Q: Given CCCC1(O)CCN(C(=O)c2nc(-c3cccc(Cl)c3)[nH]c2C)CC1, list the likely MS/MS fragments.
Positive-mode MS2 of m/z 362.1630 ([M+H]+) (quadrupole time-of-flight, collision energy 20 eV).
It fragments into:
67.0547  24 (C5H7+)
109.1016  137 (C8H13+)
126.1281  78 (C8H16N+)
219.0324  399 (C11H8ClN2O+)
236.0589  360 (C11H11ClN3O+)
237.0427  103
248.0591  999 (C12H11ClN3O+)
344.1530  653 (C19H23ClN3O+)
362.1629  225 (C19H25ClN3O2+)
